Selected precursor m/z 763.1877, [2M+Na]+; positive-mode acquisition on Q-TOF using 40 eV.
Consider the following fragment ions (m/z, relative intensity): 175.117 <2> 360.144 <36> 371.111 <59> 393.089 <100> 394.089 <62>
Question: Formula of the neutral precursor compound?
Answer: C19H18N2O4S
